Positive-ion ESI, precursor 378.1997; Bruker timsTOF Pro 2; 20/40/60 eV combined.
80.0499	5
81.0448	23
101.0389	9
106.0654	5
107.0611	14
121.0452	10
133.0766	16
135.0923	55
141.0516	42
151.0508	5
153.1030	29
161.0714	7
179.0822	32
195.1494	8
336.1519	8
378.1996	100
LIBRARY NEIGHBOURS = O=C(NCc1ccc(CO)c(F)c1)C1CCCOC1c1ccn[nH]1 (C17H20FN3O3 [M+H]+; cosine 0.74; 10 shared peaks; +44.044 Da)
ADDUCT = [M+H]+
CANDIDATE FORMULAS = C20H25F2N3O2 (+2.5 ppm), C14H27F4N3O4 (-3.6 ppm), C17H29ClF5N (+4.1 ppm), C17H32ClN3O2S (+5.4 ppm), C10H29ClFN9OS (+9.5 ppm); 58 CHNOPSFCl formulas within 10 ppm
FORMULA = C20H25F2N3O2
FRAGMENTS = 336.1519 C17H20F2N3O2+; 195.1494 C11H19N2O+; 179.0822 C9H11N2O2+; 161.0714 C9H9N2O+; 141.0516 C8H7F2+; 121.0452 C8H6F+; 101.0389 C8H5+; 81.0448 C4H5N2+
RDBE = 9
SMILES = CC(NC(=O)C1CCCOC1c1ccnn1C(C)C)c1ccc(F)cc1F
